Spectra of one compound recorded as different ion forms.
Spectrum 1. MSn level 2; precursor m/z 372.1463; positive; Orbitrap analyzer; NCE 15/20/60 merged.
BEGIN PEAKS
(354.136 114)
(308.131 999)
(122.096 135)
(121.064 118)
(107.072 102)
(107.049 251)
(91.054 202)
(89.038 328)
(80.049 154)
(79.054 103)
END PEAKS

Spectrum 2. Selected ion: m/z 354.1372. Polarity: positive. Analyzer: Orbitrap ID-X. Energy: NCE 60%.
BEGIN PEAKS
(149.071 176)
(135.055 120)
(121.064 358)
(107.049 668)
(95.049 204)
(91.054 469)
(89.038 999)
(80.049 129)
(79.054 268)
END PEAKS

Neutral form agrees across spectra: 371.1390 from 372.1463 as [M+H]+; 371.1405 from 354.1372 as [M+H-H2O]+.
FORMULA	C17H25NO6S
FRAGMENTS	from the [M+H]+ precursor, 308.131 C16H22NO3S+, 107.049 C7H7O+, 91.054 C7H7+, 89.038 C7H5+, 80.049 C5H6N+
SMILES	COCc1cccc(S(=O)(=O)N2CCC(O)(C(C)(C)C(=O)O)CC2)c1
